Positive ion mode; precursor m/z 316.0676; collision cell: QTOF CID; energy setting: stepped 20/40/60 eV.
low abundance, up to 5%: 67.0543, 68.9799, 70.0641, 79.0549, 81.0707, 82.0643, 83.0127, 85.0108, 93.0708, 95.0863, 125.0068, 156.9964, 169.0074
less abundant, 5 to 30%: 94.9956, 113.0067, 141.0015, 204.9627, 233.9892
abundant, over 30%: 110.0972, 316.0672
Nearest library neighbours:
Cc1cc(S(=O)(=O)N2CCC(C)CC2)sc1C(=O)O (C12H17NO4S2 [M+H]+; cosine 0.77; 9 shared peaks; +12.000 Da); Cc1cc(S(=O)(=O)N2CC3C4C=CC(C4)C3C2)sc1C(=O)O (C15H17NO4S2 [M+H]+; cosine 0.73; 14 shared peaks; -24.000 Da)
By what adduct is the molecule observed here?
[M+H]+
Which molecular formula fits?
C13H17NO4S2
Unsaturation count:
6
Contained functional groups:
carboxylic acid; sulfonamide; pyrrolidine; thiophene
Assigned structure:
c1(C)cc(S(=O)(=O)N2CC3CCCC3C2)sc1C(=O)O
Compound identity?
3-methyl-5-{octahydrocyclopenta[c]pyrrole-2-sulfonyl}thiophene-2-carboxylic acid
